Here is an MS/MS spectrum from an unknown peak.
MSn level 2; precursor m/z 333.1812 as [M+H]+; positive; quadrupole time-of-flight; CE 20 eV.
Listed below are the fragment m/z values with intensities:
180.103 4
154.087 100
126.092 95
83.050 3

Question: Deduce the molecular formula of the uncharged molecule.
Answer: C18H24N2O4
Question: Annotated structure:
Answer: COC(=O)c1cc(NC(=O)C(C)NC(=O)C2CCC2)cc(C)c1C
